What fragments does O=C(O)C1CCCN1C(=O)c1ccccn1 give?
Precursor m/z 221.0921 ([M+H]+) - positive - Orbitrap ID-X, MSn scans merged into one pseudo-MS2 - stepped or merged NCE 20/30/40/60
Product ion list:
51.023[8.6%] [C4H3+];70.065[9.3%] [C4H8N+];78.034[15.2%] [C5H4N+];96.044[100.0%] [C5H6NO+];106.029[5.4%] [C6H4NO+];124.039[42.2%] [C6H6NO2+];175.087[93.2%] [C10H11N2O+];221.092[17.7%] [C11H13N2O3+]
